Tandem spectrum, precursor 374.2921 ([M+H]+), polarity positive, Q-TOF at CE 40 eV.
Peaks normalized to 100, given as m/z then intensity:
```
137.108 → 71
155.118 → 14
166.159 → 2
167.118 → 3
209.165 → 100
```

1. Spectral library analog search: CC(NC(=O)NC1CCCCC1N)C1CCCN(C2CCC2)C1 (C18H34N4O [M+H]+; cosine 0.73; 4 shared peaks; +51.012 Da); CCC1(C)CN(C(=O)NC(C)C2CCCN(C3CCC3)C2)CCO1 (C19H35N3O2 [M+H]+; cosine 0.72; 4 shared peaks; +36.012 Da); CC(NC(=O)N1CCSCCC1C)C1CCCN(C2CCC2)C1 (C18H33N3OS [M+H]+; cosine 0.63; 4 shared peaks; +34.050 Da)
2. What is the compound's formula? C21H35N5O
3. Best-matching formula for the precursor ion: C21H36N5O+
4. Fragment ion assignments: 209.165 C12H21N2O+, 167.118 C9H15N2O+, 155.118 C8H15N2O+, 137.108 C8H13N2+
5. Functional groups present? tertiary amine, urea, piperidine, imidazole
6. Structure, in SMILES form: CC(NC(=O)N1CC(C)(C)C1c1nccn1C)C1CCCN(C2CCC2)C1
